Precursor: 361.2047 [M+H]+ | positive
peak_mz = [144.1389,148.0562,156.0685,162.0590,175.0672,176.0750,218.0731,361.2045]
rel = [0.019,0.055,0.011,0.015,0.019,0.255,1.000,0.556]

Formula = C19H25FN4O2
Smiles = CCCC1(CO)CCN(C(=O)NCc2ccc(-n3ccnc3)c(F)c2)C1
Name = N-{[3-fluoro-4-(1H-imidazol-1-yl)phenyl]methyl}-3-(hydroxymethyl)-3-propylpyrrolidine-1-carboxamide
Instrument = Bruker timsTOF Pro 2
Collision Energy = stepped 20/40/60 eV
